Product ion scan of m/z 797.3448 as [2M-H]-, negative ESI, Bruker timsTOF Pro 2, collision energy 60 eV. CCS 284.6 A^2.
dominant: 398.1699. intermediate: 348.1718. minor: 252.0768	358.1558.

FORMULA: C22H23F2N3O2
SMILES: O=C(Nc1ccncc1)c1ccc(CNC(=O)C2CCCC3(C2)CC3(F)F)cc1
